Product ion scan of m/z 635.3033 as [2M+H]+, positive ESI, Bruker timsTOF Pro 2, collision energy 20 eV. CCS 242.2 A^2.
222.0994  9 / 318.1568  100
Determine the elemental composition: C15H19N5O3. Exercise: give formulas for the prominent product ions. 318.1568 C15H20N5O3+; 222.0994 C9H12N5O2+. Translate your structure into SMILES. O=C(NCCCn1c(-c2ncccn2)noc1=O)C1CCCC1.
